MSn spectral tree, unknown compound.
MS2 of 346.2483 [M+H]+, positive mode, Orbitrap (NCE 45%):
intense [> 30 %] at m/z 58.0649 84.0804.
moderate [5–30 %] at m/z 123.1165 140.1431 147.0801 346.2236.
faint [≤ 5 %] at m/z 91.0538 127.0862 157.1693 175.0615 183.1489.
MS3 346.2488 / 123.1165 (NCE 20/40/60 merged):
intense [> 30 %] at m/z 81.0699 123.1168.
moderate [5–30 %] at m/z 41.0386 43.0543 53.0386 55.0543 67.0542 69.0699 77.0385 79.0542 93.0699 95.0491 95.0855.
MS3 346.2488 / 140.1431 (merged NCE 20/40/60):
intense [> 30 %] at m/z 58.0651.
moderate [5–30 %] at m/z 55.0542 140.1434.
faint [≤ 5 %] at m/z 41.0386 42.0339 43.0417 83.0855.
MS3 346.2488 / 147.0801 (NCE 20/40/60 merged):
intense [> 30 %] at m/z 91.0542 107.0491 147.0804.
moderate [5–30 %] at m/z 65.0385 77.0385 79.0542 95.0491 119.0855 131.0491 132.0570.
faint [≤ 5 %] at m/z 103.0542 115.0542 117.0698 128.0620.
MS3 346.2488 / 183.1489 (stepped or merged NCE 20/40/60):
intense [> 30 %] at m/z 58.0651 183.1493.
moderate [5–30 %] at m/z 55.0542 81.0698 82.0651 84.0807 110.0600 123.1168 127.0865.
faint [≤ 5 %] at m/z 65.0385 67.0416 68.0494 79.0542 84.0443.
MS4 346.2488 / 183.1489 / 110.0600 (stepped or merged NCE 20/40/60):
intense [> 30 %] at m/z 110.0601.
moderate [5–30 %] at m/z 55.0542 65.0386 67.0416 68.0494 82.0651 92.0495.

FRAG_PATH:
C20H32N3O2+, minus C11H17N3O2 gives C9H15+
C20H32N3O2+, minus C11H14N2O2 gives C9H18N+
C20H32N3O2+, minus C10H21N3O gives C10H11O+
C20H32N3O2+, minus C10H13NO gives C10H19N2O+, minus C4H11N gives C6H8NO+
FORMULA: C20H31N3O2
SMILES: CC1(C)CC(NC(=O)NC2CCCOc3ccccc32)CC(C)(C)N1
